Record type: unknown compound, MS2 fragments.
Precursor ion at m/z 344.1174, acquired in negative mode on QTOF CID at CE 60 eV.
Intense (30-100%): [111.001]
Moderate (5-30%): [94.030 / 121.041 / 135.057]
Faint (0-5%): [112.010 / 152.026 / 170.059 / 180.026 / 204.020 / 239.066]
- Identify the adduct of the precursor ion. [M-H]-
- Write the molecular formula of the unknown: C18H20ClN3O2
- Resolved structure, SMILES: O=C(CCc1nc(C2CC2)no1)NC1(c2ccc(Cl)cc2)CCC1
